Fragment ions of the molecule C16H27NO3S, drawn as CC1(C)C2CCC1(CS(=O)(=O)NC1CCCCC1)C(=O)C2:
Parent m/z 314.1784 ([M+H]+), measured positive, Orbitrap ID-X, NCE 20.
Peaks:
[93.070,3%];[100.112,14%];[107.085,6%];[109.101,7%];[123.117,8%];[133.101,3%];[151.112,35%];[185.096,2%];[215.074,100%];[232.101,2%];[314.178,10%]
